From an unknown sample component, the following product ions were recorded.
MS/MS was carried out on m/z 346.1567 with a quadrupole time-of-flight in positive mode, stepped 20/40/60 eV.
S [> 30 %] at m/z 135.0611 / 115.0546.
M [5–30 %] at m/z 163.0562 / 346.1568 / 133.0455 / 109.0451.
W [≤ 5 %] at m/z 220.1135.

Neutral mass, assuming [M+H]+: 346.1567 - 1.0073 = 345.1494 Da.
Of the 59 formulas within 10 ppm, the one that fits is C18H20FN3O3 (+1.6 ppm, RDBE 10).
Fragment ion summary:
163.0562 C10H8FO+, loss of C8H13N3O2
135.0611 C9H8F+, loss of C9H13N3O3
133.0455 C9H6F+, loss of C9H15N3O3
115.0546 C9H7+, loss of C9H14FN3O3
109.0451 C7H6F+, loss of C11H15N3O3; fluorobenzyl
Pieces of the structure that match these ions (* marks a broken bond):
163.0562 *C(=O)C1(c2ccccc2F)CC1
135.0611 *C1(c2ccccc2F)CC1
133.0455 *C1(c2ccccc2F)CC1
115.0546 *c1ccccc1C1(*)CC1
Top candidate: (2R,6R)-4-[1-(2-fluorophenyl)cyclopropanecarbonyl]-2-methyl-6-(5-methyl-1,3,4-oxadiazol-2-yl)morpholine, C18H20FN3O3, SMILES Cc1nnc(C2CN(C(=O)C3(c4ccccc4F)CC3)CC(C)O2)o1
